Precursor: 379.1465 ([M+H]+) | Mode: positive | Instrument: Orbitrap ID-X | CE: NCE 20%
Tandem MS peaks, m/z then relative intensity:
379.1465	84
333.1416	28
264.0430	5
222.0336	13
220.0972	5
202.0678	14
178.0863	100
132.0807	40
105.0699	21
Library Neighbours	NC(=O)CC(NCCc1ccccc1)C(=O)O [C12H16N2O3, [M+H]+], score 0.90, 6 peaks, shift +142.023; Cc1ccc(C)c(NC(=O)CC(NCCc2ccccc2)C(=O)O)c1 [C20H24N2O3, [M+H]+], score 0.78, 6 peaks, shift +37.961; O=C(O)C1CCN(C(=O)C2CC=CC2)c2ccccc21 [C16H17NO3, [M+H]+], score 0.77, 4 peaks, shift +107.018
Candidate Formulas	C19H20F2N2O4 (+0.3 ppm), C12H20F2N8O2S (-1.5 ppm), C21H24ClFO3 (-1.5 ppm), C14H24ClFN6OS (-3.3 ppm); 63 CHNOPSFCl formulas within 5 ppm
Formula	C19H20F2N2O4
Smiles	O=C(CC(NCCc1ccccc1)C(=O)O)Nc1ccc(OC(F)F)cc1
